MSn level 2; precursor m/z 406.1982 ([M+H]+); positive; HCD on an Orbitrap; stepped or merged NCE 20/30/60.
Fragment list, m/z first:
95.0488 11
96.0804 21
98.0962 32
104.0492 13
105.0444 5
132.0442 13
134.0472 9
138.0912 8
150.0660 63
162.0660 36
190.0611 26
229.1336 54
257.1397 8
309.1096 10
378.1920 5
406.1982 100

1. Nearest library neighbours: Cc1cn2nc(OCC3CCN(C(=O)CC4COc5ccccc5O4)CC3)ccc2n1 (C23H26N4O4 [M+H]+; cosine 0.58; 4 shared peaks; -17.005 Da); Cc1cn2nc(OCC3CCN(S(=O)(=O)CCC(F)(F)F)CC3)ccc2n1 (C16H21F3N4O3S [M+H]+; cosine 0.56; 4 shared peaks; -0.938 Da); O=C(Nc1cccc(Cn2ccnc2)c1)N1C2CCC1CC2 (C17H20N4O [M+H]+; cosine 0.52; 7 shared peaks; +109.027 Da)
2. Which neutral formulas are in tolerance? C14H33Cl2N5O4 (-0.1 ppm), C21H31N3OS2 (+0.2 ppm), C21H23N7O2 (-1.0 ppm), C15H28ClF4N5O (-2.3 ppm), C14H28N7O5P (+4.9 ppm); 53 CHNOPSFCl formulas within 5 ppm
3. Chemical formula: C21H23N7O2
4. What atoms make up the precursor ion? C21H24N7O2+
5. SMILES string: Cc1cn2nc(OCC3CCN(C(=O)Cn4nnc5ccccc54)CC3)ccc2n1
